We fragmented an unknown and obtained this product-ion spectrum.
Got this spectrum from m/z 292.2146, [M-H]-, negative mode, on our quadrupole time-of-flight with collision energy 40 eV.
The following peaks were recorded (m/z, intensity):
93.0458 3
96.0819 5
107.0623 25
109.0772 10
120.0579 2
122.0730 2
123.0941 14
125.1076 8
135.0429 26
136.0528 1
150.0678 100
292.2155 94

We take [M-H]-, so the intact neutral weighs 292.2146 + 1.0073 = 293.2219 Da.
Got 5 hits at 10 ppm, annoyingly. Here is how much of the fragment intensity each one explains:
C15H27N5O +1.1 ppm, 100%
C12H28FN5O2 -2.8 ppm, 15%
C13H32N3O2P -4.6 ppm, 14%
C14H31NO5 +5.6 ppm, 0%
The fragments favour C15H27N5O (+1.1 ppm; RDBE 5).
Given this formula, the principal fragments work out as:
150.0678 C7H8N3O-, loss of C8H18N2
135.0429 C6H5N3O-, loss of C9H21N2
125.1076 C7H13N2-, loss of C8H13N3O
123.0941 C7H11N2-, loss of C8H15N3O
109.0772 C6H9N2-, loss of C9H17N3O
107.0623 C6H7N2-, loss of C9H19N3O
96.0819 C6H10N-, loss of C9H16N4O
93.0458 C5H5N2-, loss of C10H21N3O
Record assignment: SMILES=CCc1cc(NC(=O)N2CC(C)(C)NC(C)(C)C2)n(C)n1; formula=C15H27N5O
